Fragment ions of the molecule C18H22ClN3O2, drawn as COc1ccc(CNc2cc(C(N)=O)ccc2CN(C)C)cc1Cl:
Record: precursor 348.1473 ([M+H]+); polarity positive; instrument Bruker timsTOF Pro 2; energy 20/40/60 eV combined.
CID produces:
strong (>30%): 118.0655 [C8H8N+] 155.0264 [C8H8ClO+] 303.0901 [C16H16ClN2O2+]
medium (5-30%): 77.0389 [C6H5+] 89.0389 [C7H5+] 91.0545 [C7H7+] 105.0337 [C7H5O+] 106.0654 [C7H8N+] 117.0336 [C8H5O+] 134.0606 [C8H8NO+] 144.0447 [C9H6NO+] 161.0719 224.1061 [C15H14NO+] 260.0835 [C15H15ClNO+]
weak (<5%): 79.0544 [C6H7+] 225.1157 288.0672 [C15H13ClN2O2+]
CCS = 182.3
